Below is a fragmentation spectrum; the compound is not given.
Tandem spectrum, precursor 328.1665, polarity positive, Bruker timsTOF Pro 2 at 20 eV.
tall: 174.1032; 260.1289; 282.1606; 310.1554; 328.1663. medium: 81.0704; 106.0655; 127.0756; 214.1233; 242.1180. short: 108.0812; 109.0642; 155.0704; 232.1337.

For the [M+H]+ case the neutral comes to 328.1665 - 1.0073 = 327.1592 Da.
Candidates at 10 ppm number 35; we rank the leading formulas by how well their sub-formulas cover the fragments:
C18H21N3O3 +2.8 ppm, 100%
C9H23FN7O3P +2.5 ppm, 93%
C11H21N9OS +0.8 ppm, 83%
C10H23ClFN7O2 +2.0 ppm, 67%
C16H23F2N3S +3.5 ppm, 63%
Formula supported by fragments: C18H21N3O3, +2.8 ppm, RDBE 10.
Assigned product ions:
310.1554 C18H20N3O2+, loss of water (H2O)
282.1606 C17H20N3O+, loss of formic acid (or H2O + CO) (CH2O2)
260.1289 C15H18NO3+, loss of C3H4N2
242.1180 C15H16NO2+, loss of C3H6N2O
214.1233 C14H16NO+, loss of C4H6N2O2
174.1032 C10H12N3+, loss of C8H10O3
127.0756 C7H11O2+, loss of C11H11N3O
106.0655 C7H8N+, loss of C11H14N2O3
81.0704 C6H9+, loss of C12H13N3O3
Fragment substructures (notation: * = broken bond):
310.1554 *C(=O)C1(CC(=O)Nc2cccc(Cn3cccn3)c2)CCCC1
282.1606 *C1(CC(=O)Nc2cccc(Cn3cccn3)c2)CCCC1
260.1289 *Cc1cccc(NC(=O)CC2(C(=O)O)CCCC2)c1
242.1180 *Cc1cccc(NC(=O)CC2(C(*)=O)CCCC2)c1
So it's O=C(CC1(C(=O)O)CCCC1)Nc1cccc(Cn2cccn2)c1, which fits C18H21N3O3.
